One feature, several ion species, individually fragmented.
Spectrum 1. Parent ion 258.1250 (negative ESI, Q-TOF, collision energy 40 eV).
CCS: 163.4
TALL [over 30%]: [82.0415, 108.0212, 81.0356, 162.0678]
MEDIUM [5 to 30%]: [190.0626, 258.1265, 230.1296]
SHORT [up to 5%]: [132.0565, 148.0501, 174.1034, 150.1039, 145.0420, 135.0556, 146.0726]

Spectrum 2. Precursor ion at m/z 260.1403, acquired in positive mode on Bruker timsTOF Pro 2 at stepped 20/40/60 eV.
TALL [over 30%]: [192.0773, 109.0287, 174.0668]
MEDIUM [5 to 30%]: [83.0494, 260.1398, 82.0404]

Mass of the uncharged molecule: 259.1323 from 258.1250 as [M-H]-, 259.1330 from 260.1403 as [M+H]+.
Q: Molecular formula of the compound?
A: C14H17N3O2
Q: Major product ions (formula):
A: from the [M+H]+ precursor, 192.0773 C9H10N3O2+, 174.0668 C9H8N3O+, 109.0287 C6H5O2+, 83.0494 C5H7O+, 82.0404 C3H4N3+
Q: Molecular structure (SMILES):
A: Cc1occc1C(=O)Nc1ccnn1C1CCCC1
